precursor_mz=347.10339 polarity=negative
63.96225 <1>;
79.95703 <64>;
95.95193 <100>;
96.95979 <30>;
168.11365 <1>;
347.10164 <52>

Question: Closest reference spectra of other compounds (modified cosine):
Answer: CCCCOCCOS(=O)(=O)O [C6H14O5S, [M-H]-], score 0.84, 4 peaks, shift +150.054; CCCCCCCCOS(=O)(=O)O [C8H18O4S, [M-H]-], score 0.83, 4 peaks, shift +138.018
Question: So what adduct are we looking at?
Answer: [M-H]-
Question: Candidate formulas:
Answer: C11H26FN2O3PS2 (0.0 ppm), C12H20N4O6S (+0.9 ppm), C13H22ClN4O3P (-3.3 ppm), C13H18F6N2S (+3.4 ppm); 49 CHNOPSFCl formulas within 5 ppm
Question: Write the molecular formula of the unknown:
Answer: C12H20N4O6S
Question: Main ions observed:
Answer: 96.95979 HO4S-; 95.95193 O4S-; 79.95703 O3S-
Question: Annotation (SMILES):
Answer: O=C(NC1CCNCC1)C1CCC2CN1C(=O)N2OS(=O)(=O)O
Question: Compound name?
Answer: Relebactam
Question: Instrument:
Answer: Orbitrap ID-X, MSn scans merged into one pseudo-MS2
Question: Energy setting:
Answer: merged NCE 20/40/45/60
